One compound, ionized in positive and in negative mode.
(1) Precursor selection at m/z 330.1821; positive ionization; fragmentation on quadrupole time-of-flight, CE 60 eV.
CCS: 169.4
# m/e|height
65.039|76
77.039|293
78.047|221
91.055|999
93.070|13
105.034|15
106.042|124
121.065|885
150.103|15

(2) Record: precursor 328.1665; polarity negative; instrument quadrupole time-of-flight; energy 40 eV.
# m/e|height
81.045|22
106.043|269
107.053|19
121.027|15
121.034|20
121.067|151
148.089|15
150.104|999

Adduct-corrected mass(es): 329.1748 from 330.1821 as [M+H]+, 329.1738 from 328.1665 as [M-H]-.
formula	C18H23N3O3
fragments	from the [M-H]- precursor, 150.104 C8H12N3-, 121.067 C8H9O-, 106.043 C5H4N3-
smiles	COc1cccc(COCC(=O)N2CCCC(c3ccn[nH]3)C2)c1
